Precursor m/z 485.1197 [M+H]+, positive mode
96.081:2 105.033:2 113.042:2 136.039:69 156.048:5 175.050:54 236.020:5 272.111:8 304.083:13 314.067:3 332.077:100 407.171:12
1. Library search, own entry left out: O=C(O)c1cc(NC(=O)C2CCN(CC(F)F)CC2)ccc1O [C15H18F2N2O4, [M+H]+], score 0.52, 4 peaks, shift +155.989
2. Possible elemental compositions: C16H20N8O8S (-0.1 ppm), C24H24N2O5S2 (-0.5 ppm), C16H34ClO8PS2 (+0.6 ppm), C16H28F3O9PS (-4.0 ppm), C18H17F4N8O2P (-5.0 ppm); 226 CHNOPSFCl formulas within 5 ppm
3. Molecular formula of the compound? C24H24N2O5S2
4. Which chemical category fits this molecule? Benzene and substituted derivatives / Benzoic acids and derivatives
5. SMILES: Cc1ccc(C=C2SC(=S)N(CCCCCC(=O)Nc3ccc(C(=O)O)c(O)c3)C2=O)cc1
6. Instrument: Orbitrap ID-X
7. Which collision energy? NCE 20%
